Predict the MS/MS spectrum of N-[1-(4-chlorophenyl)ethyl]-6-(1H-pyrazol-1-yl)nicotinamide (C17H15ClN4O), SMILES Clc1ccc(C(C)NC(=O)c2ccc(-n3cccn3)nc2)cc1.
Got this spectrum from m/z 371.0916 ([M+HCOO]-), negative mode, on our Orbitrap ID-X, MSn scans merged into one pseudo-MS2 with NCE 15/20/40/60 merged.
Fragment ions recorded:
m/z:40.0192 h:6
m/z:67.0300 h:100
m/z:111.0011 h:3
m/z:117.0459 h:30
m/z:144.0566 h:59
m/z:164.9989 h:5
m/z:180.0220 h:5
m/z:325.0852 h:61
